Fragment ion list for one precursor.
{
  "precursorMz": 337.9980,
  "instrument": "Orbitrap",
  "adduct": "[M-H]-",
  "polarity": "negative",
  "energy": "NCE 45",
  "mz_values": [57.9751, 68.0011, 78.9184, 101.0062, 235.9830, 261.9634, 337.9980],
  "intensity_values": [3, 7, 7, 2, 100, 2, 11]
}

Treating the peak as [M-H]- leaves a neutral of 337.9980 + 1.0073 = 339.0053 Da.
Allowing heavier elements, C13H14BrN3OS fits at +3.5 ppm (RDBE 8).
Fragment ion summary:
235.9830 C9H7BrN3-, loss of C4H6OS
78.9184 Br-, loss of C13H13N3OS; bromide
68.0011 C2N2O-, loss of C11H13BrNS
Structure: N(N=C(C)c1ccc(Br)cc1)C1=NC(=O)C(CC)S1 (C13H14BrN3OS).
